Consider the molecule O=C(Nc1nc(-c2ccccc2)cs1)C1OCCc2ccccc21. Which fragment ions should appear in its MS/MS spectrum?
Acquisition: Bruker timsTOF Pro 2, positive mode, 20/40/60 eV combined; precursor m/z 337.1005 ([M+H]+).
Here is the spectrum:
<peaks>
77.040 Th, 36;
79.055 Th, 47;
91.055 Th, 29;
103.055 Th, 46;
105.071 Th, 168;
115.055 Th, 53;
133.066 Th, 1000;
337.101 Th, 323
</peaks>
